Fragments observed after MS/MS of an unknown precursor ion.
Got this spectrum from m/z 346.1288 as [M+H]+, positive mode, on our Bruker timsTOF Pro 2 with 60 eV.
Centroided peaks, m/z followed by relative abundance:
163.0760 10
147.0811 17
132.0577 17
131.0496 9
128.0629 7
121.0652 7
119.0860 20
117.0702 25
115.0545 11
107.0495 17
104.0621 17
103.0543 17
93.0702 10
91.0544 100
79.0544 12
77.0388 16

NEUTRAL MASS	345.1210
FRAGMENTS	119.0860 C9H11+, 117.0702 C9H9+, 107.0495 C7H7O+, 103.0543 C8H7+, 91.0544 C7H7+
DIAGNOSTIC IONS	91.0544 = benzyl/tropylium, 77.0388 = phenyl
FORMULA	C16H21F2NO3S
RDBE	6
GROUPS	sulfonamide, benzene ring
SMILES	CC1(C)Cc2cc(S(=O)(=O)NC3CCCC(F)(F)C3)ccc2O1
